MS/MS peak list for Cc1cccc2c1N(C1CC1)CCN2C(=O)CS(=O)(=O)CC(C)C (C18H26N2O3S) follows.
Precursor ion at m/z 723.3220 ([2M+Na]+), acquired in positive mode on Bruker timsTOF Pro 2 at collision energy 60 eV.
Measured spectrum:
**ABUNDANT** 373.156
**LESS ABUNDANT** 185.025
**LOW ABUNDANCE** 210.115
CCS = 272.7
